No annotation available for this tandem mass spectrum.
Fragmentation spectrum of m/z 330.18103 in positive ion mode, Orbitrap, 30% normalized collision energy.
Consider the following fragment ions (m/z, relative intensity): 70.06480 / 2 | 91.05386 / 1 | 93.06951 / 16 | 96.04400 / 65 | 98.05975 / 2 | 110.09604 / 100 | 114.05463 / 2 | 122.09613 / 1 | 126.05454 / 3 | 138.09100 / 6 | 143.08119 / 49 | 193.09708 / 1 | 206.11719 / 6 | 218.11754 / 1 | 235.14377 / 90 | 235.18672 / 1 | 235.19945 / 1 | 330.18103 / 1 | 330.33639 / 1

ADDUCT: [M+H]+
FORMULA: C18H23N3O3
SMILES: O=C1CCC(C(=O)N2C3CCC2CC(Oc2ccccn2)C3)CN1
